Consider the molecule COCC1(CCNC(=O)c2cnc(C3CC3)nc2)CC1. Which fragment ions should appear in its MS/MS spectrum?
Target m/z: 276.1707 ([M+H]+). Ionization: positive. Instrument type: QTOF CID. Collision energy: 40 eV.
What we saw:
Ion at 77.038, int. 3 = C6H5+; Ion at 79.054, int. 12 = C6H7+; Ion at 81.045, int. 5 = C4H5N2+; Ion at 81.070, int. 8 = C6H9+; Ion at 82.029, int. 9; Ion at 92.050, int. 17 = C6H6N+; Ion at 93.045, int. 7 = C5H5N2+; Ion at 109.040, int. 4 = C5H5N2O+; Ion at 119.061, int. 66 = C7H7N2+; Ion at 120.045, int. 3 = C7H6NO+; Ion at 121.076, int. 15 = C7H9N2+; Ion at 137.071, int. 10; Ion at 147.056, int. 100 = C8H7N2O+; Ion at 149.070, int. 9 = C8H9N2O+; Ion at 164.082, int. 10 = C8H10N3O+; Ion at 176.083, int. 15 = C9H10N3O+
Collision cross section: 170.9
